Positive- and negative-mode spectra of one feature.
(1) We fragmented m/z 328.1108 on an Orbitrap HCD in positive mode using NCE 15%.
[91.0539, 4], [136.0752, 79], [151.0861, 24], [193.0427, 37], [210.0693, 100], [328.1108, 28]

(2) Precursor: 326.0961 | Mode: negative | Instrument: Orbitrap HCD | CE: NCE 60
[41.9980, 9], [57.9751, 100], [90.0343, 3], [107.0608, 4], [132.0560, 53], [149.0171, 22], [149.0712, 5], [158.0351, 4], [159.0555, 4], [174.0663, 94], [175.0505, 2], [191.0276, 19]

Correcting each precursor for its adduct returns 327.1035 from 328.1108 as [M+H]+, 327.1034 from 326.0961 as [M-H]-.
Q: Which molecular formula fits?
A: C17H17N3O2S
Q: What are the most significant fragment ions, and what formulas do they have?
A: from the [M-H]- precursor, 191.0276 C9H7N2OS-; 149.0712 C8H9N2O-; 149.0171 C7H5N2S-; 57.9751 CNS-; 41.9980 CNO-
Q: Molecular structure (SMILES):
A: CC(=O)Nc1cccc(NC(=S)NC(=O)Cc2ccccc2)c1
Q: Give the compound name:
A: N-[3-({[(phenylacetyl)amino]carbothioyl}amino)phenyl]acetamide
